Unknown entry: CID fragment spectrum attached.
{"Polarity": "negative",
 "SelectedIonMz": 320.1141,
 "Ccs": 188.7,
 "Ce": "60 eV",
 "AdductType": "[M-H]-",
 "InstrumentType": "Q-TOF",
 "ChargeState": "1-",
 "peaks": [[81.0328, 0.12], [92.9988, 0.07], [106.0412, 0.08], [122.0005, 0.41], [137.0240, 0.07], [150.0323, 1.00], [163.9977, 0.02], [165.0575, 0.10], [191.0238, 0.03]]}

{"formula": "C16H19NO6", "groups": "carboxylic acid; amide; methoxy; benzene ring; piperidine", "smiles": "c1c(C(=O)N2CCCC(C(=O)O)C2)cc(OC)c2c1OCCO2", "name": "1-(8-methoxy-2,3-dihydro-1,4-benzodioxine-6-carbonyl)piperidine-3-carboxylic acid"}
